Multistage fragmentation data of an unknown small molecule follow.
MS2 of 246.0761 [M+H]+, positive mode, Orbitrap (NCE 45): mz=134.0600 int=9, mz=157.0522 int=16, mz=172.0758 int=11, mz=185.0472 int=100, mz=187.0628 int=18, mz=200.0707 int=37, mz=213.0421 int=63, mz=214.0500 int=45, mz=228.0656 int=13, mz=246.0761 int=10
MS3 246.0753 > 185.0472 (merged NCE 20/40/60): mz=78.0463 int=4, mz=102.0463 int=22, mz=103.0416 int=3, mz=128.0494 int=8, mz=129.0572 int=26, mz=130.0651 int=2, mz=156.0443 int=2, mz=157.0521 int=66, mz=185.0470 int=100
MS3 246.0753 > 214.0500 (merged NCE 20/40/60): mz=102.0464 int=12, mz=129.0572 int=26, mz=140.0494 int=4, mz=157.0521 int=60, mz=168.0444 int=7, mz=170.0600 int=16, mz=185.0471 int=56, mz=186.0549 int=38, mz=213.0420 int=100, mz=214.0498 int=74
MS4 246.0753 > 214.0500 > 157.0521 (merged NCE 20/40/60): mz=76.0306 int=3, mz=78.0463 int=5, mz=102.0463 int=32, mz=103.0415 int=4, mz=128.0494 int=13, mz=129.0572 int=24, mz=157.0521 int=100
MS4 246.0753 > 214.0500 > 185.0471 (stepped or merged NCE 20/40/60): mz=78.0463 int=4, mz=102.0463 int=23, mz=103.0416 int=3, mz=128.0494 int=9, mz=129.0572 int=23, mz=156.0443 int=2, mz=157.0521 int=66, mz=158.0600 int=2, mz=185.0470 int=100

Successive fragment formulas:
C13H12NO4+ -(C2H5O2)-> C11H7NO2+
C13H12NO4+ -(CH4O)-> C12H8NO3+ -(C2HO2)-> C10H7NO+
C13H12NO4+ -(CH4O)-> C12H8NO3+ -(CHO)-> C11H7NO2+
Formula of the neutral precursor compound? C13H11NO4. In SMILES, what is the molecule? COc1ccccc1-n1cc(C(=O)O)ccc1=O.
